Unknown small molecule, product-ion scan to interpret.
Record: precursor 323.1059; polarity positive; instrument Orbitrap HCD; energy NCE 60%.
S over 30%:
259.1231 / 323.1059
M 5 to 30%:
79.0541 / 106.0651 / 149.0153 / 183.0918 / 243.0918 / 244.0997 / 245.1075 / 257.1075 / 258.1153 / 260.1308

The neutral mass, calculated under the [M+H]+ assumption, is 323.1059 - 1.0073 = 322.0986 Da.
My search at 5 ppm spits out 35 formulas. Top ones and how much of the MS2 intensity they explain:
C18H15ClN4 +0.3 ppm, 100%
C10H16ClF5N4 +0.8 ppm, 80%
C8H13ClF2N10 +1.5 ppm, 100%
Tie-break: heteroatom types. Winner C18H15ClN4 (+0.3 ppm, RDBE 13); runner-up C8H13ClF2N10 needs more element kinds.
Explained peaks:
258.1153 C18H14N2+, loss of ClH2N2
257.1075 C18H13N2+, loss of ClH3N2
244.0997 C17H12N2+, loss of CH4ClN2
243.0918 C17H11N2+, loss of CH5ClN2
106.0651 C7H8N+, loss of C11H8ClN3
79.0541 C6H7+, loss of C12H9ClN4
Confirmed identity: 7-chloro-8,10-dimethyl-3-phenyl-5,10-dihydropyridazino[3,4-b]quinoxaline, C18H15ClN4, Cc1cc2c(cc1Cl)Nc1cc(-c3ccccc3)nnc1N2C
